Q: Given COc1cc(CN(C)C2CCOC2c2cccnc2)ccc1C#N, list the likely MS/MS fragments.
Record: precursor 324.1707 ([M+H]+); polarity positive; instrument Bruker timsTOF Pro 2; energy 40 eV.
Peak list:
strong (>30%): 110.0604 146.0604
medium (5-30%): 93.0576 215.1184
weak (<5%): 80.0502 94.0648 108.0449 116.0499 118.0657 130.0656 148.0763 174.0920
